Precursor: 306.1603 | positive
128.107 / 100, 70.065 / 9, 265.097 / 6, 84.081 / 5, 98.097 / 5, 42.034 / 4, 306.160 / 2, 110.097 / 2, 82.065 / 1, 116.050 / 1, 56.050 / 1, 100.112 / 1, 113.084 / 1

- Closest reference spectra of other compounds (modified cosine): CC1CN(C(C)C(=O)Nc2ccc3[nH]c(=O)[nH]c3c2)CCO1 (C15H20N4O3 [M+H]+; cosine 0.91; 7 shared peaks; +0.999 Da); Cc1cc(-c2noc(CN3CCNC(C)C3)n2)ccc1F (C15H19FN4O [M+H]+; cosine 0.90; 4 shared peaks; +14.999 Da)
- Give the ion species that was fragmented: [M+H]+
- Give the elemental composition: C16H20FN3O2
- SMILES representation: Cc1cc(-c2noc(C(C)N3CCOC(C)C3)n2)ccc1F
- Which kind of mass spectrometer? Orbitrap ID-X
- Energy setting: merged NCE 15/20/30/60
